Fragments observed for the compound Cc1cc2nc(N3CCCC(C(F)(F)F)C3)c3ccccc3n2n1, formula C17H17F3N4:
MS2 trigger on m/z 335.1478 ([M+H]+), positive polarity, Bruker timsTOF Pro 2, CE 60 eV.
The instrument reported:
S [30-100%]: 102.034 116.050 143.061. M [5-30%]: 142.053 152.069 [C6H9F3N+] 155.061 157.074 184.084.
CCS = 172.2
